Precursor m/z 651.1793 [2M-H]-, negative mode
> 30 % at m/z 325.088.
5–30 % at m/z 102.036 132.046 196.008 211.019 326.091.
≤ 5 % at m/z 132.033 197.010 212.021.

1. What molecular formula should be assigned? C14H18N2O5S
2. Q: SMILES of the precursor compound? C(C)C(C)C(NS(=O)(=O)c1ccc(C#N)cc1OC)C(=O)O
3. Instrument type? Bruker timsTOF Pro 2
4. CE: 20/40/60 eV combined
5. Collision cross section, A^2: 236.5
